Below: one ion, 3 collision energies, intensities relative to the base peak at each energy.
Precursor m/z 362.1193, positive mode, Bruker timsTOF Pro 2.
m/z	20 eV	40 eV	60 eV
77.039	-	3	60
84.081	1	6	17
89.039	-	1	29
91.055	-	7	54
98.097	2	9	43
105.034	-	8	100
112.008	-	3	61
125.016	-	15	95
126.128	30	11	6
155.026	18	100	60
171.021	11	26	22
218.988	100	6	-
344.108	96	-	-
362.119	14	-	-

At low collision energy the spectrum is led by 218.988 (C8H8ClO3S+); at high energy, 105.034 (C7H5O+) takes over.
1. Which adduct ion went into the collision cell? [M+H]+
2. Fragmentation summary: 344.108 C16H23ClNO3S+, 218.988 C8H8ClO3S+, 155.026 C8H8ClO+, 126.128 C8H16N+, 125.016 C7H6Cl+, 105.034 C7H5O+, 98.097 C6H12N+, 91.055 C7H7+
3. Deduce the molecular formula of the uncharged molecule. C16H24ClNO4S
4. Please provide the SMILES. COc1cc(C)c(S(=O)(=O)N2CCC(C)CC2C(C)O)cc1Cl
